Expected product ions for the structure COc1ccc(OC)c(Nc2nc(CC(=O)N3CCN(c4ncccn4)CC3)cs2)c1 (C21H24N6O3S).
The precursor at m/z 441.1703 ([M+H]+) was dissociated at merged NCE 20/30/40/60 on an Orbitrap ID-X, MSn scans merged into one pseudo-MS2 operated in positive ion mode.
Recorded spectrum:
Product m/z	55.018	70.995	86.006	98.990	114.001	122.071	164.058	165.113	201.066	202.074	218.051	234.046	249.069	262.041	277.064	441.169
Height	6	9	18	13	21	22	7	10	21	5	10	10	11	5	100	65
ion	C3H3O+	-	C3H4NS+	-	-	C6H8N3+	-	C8H13N4+	-	-	C11H10N2OS+	-	C12H13N2O2S+	-	C13H13N2O3S+	C21H25N6O3S+
